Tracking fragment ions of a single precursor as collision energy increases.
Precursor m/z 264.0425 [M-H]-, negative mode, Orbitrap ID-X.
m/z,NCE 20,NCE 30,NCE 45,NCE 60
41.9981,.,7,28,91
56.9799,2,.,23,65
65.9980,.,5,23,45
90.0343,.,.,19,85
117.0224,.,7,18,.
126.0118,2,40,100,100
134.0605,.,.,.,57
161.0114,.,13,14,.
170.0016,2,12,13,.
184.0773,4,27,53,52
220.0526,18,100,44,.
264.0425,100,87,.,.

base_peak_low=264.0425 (C13H11ClNO3-); base_peak_high=126.0118 (C6H5ClN-)
FRAGMENTS	220.0526 C12H11ClNO-; 184.0773 C12H10NO-; 170.0016 C7H5ClNO2-; 134.0605 C8H8NO-; 126.0118 C6H5ClN-; 117.0224 C7H3NO-; 90.0343 C6H4N-; 41.9981 CNO-
FORMULA	C13H12ClNO3
SMILES	c1c(NC(=O)C2CC=CC2)ccc(C(=O)O)c1Cl
